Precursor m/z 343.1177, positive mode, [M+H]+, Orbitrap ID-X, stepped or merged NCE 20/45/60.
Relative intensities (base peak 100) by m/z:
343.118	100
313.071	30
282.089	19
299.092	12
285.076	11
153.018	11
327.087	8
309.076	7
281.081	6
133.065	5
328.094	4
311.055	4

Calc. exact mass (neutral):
342.1103
Which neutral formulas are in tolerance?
C19H18O6 (+0.2 ppm), C17H18ClF3N2 (-1.9 ppm), C12H24ClFN4S2 (-3.1 ppm); 42 CHNOPSFCl formulas within 5 ppm
Formula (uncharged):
C19H18O6
Compound:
Scutellarein tetramethyl ether
Report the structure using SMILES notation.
COc1ccc(-c2cc(=O)c3c(OC)c(OC)c(OC)cc3o2)cc1
Primary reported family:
Lamiaceae
